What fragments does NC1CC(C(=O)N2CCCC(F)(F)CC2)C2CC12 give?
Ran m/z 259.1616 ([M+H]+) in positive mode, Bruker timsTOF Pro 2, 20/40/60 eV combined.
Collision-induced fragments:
short, ≤ 5 %	81.070, 85.045, 94.066, 107.049, 113.040, 114.072, 134.078, 136.093
medium, 5–30 %	77.039, 100.058
tall, > 30 %	79.054, 99.061, 142.067, 162.073, 242.136, 259.162
